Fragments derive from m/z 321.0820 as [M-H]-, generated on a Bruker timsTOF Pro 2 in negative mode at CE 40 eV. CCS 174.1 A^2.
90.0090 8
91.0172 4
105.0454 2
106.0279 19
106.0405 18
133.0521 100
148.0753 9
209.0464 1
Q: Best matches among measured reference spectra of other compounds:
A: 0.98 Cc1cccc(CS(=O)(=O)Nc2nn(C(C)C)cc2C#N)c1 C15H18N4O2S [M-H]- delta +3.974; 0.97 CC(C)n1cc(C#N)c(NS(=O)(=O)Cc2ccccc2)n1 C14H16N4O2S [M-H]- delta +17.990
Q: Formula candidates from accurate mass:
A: C14H15FN4O2S (-2.2 ppm), C15H21Cl2FO2 (-3.1 ppm), C9H18N6O3S2 (+3.4 ppm), C8H20ClFN4O4S (+4.6 ppm); 75 CHNOPSFCl formulas within 10 ppm
Q: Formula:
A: C14H15FN4O2S
Q: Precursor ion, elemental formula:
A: C14H14FN4O2S-
Q: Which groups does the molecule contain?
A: nitrile; sulfonamide; benzene ring; pyrazole; aryl fluoride
Q: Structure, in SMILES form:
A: CC(C)n1cc(C#N)c(NS(=O)(=O)Cc2ccccc2F)n1
